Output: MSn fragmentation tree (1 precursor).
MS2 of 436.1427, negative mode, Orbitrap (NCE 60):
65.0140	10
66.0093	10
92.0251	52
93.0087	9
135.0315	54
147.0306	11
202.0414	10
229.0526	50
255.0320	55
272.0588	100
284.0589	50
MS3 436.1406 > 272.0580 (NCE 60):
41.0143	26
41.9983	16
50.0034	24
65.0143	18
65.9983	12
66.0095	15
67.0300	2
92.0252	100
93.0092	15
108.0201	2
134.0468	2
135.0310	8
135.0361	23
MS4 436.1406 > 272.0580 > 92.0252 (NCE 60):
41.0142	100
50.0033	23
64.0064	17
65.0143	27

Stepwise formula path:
C22H19FN5O4- -(C7H13FO3)-> C15H6N5O-
{"adduct": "[M-H]-", "formula": "C22H20FN5O4", "smiles": "COc1ccc(CCNc2ncc3c(=O)n(-c4cccc(F)c4)c(=O)[nH]c3n2)cc1OC"}
